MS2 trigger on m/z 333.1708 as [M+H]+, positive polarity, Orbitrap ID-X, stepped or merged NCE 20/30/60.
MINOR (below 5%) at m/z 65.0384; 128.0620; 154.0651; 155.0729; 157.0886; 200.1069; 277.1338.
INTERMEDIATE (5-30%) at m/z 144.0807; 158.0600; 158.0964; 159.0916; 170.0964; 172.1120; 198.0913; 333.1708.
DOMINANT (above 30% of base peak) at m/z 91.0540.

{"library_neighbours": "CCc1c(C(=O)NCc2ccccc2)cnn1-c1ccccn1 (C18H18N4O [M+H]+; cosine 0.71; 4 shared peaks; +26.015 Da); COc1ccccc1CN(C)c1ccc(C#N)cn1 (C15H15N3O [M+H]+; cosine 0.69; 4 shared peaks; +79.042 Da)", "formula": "C20H20N4O", "fragments": "91.0540 C7H7+", "diagnostic_ions": "91.0540 = benzyl/tropylium", "smiles": "Cc1ccc(-n2nnc(C(=O)NCc3ccccc3)c2C2CC2)cc1"}
